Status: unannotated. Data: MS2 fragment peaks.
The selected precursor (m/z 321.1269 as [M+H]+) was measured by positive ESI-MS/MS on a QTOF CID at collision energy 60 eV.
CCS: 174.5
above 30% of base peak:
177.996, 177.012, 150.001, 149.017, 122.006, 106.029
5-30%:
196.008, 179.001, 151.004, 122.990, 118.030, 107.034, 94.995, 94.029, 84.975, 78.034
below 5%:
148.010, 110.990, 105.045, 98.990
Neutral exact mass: 320.1195. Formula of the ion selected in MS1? C16H21N2O3S+. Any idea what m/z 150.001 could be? C7H4NOS+. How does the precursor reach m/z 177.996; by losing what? C8H17NO. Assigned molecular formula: C16H20N2O3S. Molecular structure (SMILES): CC(C)CC1COCCN1C(=O)c1csc(-c2ccoc2)n1. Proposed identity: 4-[2-(furan-3-yl)-1,3-thiazole-4-carbonyl]-3-(2-methylpropyl)morpholine.
